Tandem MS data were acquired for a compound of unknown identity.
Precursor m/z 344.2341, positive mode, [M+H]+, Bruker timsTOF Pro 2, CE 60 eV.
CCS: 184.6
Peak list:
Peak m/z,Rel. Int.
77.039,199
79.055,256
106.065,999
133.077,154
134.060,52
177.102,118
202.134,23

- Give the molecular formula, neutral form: C20H29N3O2
- Annotated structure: Cc1ccc(C(=O)N2CCN(C(=O)CC3CCCCC3)CC2)nc1C
